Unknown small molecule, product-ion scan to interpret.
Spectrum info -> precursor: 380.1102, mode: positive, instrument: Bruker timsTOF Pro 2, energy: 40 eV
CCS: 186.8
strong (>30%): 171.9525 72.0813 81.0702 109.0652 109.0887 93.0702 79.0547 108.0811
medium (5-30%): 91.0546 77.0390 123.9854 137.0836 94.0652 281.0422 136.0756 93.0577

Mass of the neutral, [M+H]+ basis: 380.1102 - 1.0073 = 379.1029 Da
The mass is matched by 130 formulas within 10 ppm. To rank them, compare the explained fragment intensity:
C17H21N3O3S2 +1.3 ppm, 100%
C14H22FN3O4S2 -1.7 ppm, 99%
C15H26NO4PS2 -3.1 ppm, 99%
Candidate C17H21N3O3S2 preferred (+1.3 ppm, RDBE 9); candidates such as C14H22FN3O4S2 achieve the same coverage only with more heteroatom kinds.
Interpretation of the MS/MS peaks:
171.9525 C5H2NO2S2+, loss of C12H20N2O
109.0887 C7H11N+, loss of C10H11N2O3S2
109.0652 C7H9O+, loss of C10H13N3O2S2
108.0811 C7H10N+, loss of C10H12N2O3S2
93.0702 C7H9+, loss of C10H13N3O3S2
91.0546 C7H7+, loss of C10H15N3O3S2
81.0702 C6H9+, loss of C11H13N3O3S2
79.0547 C6H7+, loss of C11H15N3O3S2
72.0813 C4H10N+, loss of C13H12N2O3S2
Cleavage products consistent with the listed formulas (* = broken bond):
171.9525 *S(=O)(=O)c1ccc(C#N)s1
109.0887 *C1CC12CCN(*)CC2
108.0811 *C1CC12CCN(*)CC2
72.0813 *N(C)C1CC1
The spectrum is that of 6-[(5-cyanothiophen-2-yl)sulfonyl]-N-cyclopropyl-N-methyl-6-azaspiro[2.5]octane-1-carboxamide, C17H21N3O3S2, SMILES CN(C(=O)C1CC12CCN(S(=O)(=O)c1ccc(C#N)s1)CC2)C1CC1.
